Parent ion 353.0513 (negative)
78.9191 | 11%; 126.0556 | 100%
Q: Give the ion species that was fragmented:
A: [M-H]-
Q: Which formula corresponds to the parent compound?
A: C15H19BrN2O3
Q: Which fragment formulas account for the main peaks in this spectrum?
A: 126.0556 C6H8NO2-, 78.9191 Br-
Q: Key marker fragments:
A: 78.9191 = bromide
Q: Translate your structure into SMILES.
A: CN(Cc1ccccc1Br)C(=O)CN1CCCC1C(=O)O
Q: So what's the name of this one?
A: (2R)-1-({[(2-bromophenyl)methyl](methyl)carbamoyl}methyl)pyrrolidine-2-carboxylic acid
Q: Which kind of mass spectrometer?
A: Bruker timsTOF Pro 2
Q: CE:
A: 40 eV
Q: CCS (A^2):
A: 175.6
